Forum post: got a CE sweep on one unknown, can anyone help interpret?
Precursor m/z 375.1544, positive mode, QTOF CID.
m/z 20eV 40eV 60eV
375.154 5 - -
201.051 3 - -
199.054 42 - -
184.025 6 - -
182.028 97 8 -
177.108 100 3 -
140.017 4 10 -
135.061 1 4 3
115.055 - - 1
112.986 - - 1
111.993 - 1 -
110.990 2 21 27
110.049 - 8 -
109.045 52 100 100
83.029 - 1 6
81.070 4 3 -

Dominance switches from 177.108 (C12H14F+) to 109.045 (C7H6F+) across the collision energy range.
1. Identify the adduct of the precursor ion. [M+H]+
2. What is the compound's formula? C20H23FN2O2S
3. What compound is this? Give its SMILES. O=C(CCNC(=O)c1cccs1)NC(c1ccc(F)cc1)C1CCCC1
4. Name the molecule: N-[cyclopentyl(4-fluorophenyl)methyl]-3-[(thiophen-2-yl)formamido]propanamide
